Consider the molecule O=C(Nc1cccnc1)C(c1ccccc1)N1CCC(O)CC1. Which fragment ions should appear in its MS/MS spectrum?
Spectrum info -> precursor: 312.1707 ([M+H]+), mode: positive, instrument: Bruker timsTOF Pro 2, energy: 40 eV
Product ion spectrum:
78.0343,5 [C5H4N+]  84.0813,5 [C5H10N+]  91.0546,31 [C7H7+]  102.0918,7 [C5H12NO+]  105.0451,12 [C6H5N2+]  106.0289,2 [C6H4NO+]  120.0811,3 [C8H10N+]  133.0399,28 [C7H5N2O+]  156.0811,2 [C11H10N+]  166.0651,2 [C12H8N+]  181.0764,2 [C12H9N2+]  182.0841,30 [C12H10N2+]  183.0919,91 [C12H11N2+]  190.1230,100 [C12H16NO+]  211.0868,45 [C13H11N2O+]
